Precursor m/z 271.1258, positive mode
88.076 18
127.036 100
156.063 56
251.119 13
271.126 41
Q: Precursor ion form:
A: [M+H]+
Q: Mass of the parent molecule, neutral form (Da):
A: 270.1180
Q: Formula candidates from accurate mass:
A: C14H20FO2P (+0.1 ppm), C15H20ClFO (-0.5 ppm), C13H16F2N2O2 (+2.0 ppm), C13H19FN2OS (-6.3 ppm), C7H19ClN6O3 (-8.1 ppm); 20 CHNOPSFCl formulas within 10 ppm
Q: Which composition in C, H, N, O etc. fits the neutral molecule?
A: C13H16F2N2O2
Q: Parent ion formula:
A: C13H17F2N2O2+
Q: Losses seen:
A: FH (hydrogen fluoride) to 251.119
Q: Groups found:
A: amide, secondary amine, benzene ring, morpholine, aryl fluoride
Q: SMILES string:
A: O=C(CNCc1ccc(F)cc1F)N1CCOCC1
Q: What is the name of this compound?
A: 2-{[(2,4-difluorophenyl)methyl]amino}-1-(morpholin-4-yl)ethan-1-one
Q: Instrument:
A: Bruker timsTOF Pro 2
Q: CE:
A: 20 eV
Q: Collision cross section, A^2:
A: 161.4
